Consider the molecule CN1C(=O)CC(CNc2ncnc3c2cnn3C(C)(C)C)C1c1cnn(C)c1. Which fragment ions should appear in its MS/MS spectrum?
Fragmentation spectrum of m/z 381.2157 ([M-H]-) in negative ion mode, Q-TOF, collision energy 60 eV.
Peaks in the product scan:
Abundant: 134.0471, 190.1097
Less abundant: 92.0248, 107.0359, 117.0207, 121.0766, 133.0394, 146.0472, 148.0617
Low abundance: 65.0143, 118.0292
Collision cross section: 195.5
